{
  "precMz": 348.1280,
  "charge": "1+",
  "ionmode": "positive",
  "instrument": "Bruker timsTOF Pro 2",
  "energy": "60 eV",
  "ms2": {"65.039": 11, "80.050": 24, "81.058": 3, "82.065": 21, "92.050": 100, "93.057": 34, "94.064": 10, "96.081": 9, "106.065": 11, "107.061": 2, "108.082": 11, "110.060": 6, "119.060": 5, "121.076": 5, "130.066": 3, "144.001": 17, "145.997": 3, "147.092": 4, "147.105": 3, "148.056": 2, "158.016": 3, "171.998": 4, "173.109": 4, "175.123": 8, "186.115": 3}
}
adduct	[M+H]+
formula	C18H19ClFN3O
rdbe	10
groups	amide, tertiary amine, benzene ring, pyridine, piperidine, aryl fluoride, aryl chloride
name	N-(3-chloro-4-fluorophenyl)-1-[(pyridin-4-yl)methyl]piperidine-4-carboxamide
smiles	O=C(Nc1ccc(F)c(Cl)c1)C1CCN(Cc2ccncc2)CC1
